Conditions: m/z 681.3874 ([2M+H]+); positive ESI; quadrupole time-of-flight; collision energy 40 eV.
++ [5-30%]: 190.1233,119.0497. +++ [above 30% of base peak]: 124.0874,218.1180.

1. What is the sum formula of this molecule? C19H24N4O2
2. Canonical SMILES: Cc1ccccc1C(=O)NC(C(=O)N1CCc2[nH]ncc2C1)C(C)C
